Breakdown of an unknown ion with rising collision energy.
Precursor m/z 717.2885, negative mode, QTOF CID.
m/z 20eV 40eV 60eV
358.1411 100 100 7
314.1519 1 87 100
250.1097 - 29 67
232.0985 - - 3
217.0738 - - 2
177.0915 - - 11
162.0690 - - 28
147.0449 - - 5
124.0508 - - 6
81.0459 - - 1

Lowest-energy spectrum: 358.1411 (C18H20N3O5-) on top. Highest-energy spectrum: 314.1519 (C17H20N3O3-) on top.
- Adduct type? [2M-H]-
- Can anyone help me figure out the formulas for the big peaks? 358.1411 C18H20N3O5-, 314.1519 C17H20N3O3-, 177.0915 C11H13O2-, 162.0690 C8H8N3O-
- Assigned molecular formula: C18H21N3O5
- What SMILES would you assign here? COc1cc2c(cc1OC)C(CC(=O)O)N(C(=O)Cn1cccn1)CC2
- Chemical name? 2-{6,7-dimethoxy-2-[2-(1H-pyrazol-1-yl)acetyl]-1,2,3,4-tetrahydroisoquinolin-1-yl}acetic acid
